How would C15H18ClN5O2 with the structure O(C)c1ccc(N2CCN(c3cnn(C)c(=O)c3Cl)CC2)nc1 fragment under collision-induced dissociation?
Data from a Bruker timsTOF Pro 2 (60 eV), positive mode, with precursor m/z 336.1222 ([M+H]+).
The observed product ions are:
m/z 108.045:100 [C6H6NO+] 134.085:92 [C8H10N2+] 136.064:87 108.069:71 [C6H8N2+] 162.080:59 151.087:43 [C8H11N2O+] 106.053:41 [C6H6N2+] 149.072:36 [C8H9N2O+].
